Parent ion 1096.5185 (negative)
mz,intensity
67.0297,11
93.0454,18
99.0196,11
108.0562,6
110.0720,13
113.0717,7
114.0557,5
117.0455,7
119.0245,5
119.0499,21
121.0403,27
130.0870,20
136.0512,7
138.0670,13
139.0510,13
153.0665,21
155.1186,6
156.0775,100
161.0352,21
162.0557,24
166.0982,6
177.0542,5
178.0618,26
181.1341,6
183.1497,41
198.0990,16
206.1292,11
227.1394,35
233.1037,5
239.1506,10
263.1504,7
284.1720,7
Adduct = [M+HCOO]-
Formula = C52H69N13O11
Precursor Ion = C53H70N13O13-
Rdbe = 25
Class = Amino acids, peptides, and analogues
Smiles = CCC(C)C(NC(=O)C1CCCN1C(=O)C(Cc1cnc[nH]1)NC(=O)C(CCCCNC(=O)C(CCCN=C(N)N)NC(=O)OCc1ccccc1)NC(=O)C(Cc1ccc(O)cc1)NC(=O)c1cccnc1)C(=O)O
Instrument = Orbitrap ID-X
Collision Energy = NCE 60
